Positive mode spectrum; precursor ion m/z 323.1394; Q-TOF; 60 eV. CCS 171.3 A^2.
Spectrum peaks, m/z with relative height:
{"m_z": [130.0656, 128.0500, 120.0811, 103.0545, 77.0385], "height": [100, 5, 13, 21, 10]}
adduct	[M+H]+
neutral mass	322.1317
precursor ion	C19H19N2O3+
formula	C19H18N2O3
name	indole-3-acetyl-phenylalanine
smiles	O=C(Cc1c[nH]c2ccccc12)NC(Cc1ccccc1)C(=O)O
